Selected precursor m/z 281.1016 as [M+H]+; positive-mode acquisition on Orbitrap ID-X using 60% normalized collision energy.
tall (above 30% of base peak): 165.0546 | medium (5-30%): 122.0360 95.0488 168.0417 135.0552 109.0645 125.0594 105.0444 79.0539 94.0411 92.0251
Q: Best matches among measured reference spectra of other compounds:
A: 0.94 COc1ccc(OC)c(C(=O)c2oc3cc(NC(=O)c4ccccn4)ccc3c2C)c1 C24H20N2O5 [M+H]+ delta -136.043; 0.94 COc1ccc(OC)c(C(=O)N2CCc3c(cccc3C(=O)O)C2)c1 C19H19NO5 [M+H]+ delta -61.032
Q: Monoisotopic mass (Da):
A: 280.0947
Q: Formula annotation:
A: C14H16O6
Q: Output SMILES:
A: CCOC(=O)C(=O)CC(=O)c1cc(OC)ccc1OC
